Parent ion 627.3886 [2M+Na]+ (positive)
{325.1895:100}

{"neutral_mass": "302.1994", "formula": "C18H26N2O2", "instrument": "Bruker timsTOF Pro 2", "collision_energy": "60 eV", "ccs": "242.3"}
